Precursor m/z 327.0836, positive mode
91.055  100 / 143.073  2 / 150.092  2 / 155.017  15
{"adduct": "[M+H]+", "formula": "C14H18N2O3S2", "precursor_ion": "C14H19N2O3S2+", "fragments": "155.017 C7H7O2S+, 91.055 C7H7+", "smiles": "Cc1cc(CSCc2cccc(S(=O)(=O)N(C)C)c2)no1", "name": "N,N-dimethyl-3-({[(5-methyl-1,2-oxazol-3-yl)methyl]sulfanyl}methyl)benzene-1-sulfonamide", "instrument": "Bruker timsTOF Pro 2", "collision_energy": "40 eV", "ccs": "165.4"}
